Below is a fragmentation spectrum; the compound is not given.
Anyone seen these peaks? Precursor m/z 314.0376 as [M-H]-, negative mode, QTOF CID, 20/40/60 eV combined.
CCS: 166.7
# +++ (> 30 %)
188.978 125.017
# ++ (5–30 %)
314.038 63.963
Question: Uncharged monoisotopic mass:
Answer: 315.0444
Question: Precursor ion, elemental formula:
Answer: C12H13ClN3O3S-
Question: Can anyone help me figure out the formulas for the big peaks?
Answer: 188.978 C7H6ClO2S-, 125.017 C7H6Cl-, 63.963 O2S-
Question: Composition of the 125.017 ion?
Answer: C7H6Cl-
Question: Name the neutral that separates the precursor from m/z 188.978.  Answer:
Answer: C5H7N3O
Question: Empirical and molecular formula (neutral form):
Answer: C12H14ClN3O3S
Question: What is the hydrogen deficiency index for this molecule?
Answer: 7
Question: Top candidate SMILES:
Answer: c1cc(Cl)ccc1CS(=O)(=O)c1nnc(O)n1CCC
